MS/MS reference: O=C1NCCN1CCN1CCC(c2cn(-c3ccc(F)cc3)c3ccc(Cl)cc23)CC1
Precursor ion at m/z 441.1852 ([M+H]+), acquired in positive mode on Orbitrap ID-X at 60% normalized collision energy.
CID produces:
**STRONG** 113.0707 [C5H9N2O+]
**MEDIUM** 71.0602 [C3H7N2+],70.0649 [C4H8N+]
**WEAK** 84.0806 [C5H10N+],58.0650 [C3H8N+]
